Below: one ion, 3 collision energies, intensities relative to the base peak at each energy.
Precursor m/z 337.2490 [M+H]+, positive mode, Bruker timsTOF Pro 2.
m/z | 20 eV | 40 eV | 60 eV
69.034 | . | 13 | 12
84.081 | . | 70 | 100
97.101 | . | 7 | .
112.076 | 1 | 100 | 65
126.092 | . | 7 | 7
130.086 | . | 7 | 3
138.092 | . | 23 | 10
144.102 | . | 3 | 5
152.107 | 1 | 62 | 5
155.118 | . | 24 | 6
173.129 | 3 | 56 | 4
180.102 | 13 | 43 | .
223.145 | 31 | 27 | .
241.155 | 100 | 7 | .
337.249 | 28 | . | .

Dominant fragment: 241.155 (C12H21N2O3+) at low energy, 84.081 (C5H10N+) at high energy.
Fragments: 241.155 C12H21N2O3+, 223.145 C12H19N2O2+, 180.102 C10H14NO2+, 173.129 C8H17N2O2+, 155.118 C8H15N2O+, 152.107 C9H14NO+, 138.092 C8H12NO+, 112.076 C6H10NO+
Formula: C19H32N2O3
Smiles: O=C(NCCOC1CCCCCC1)C1CCCN(C(=O)C2CC2)C1
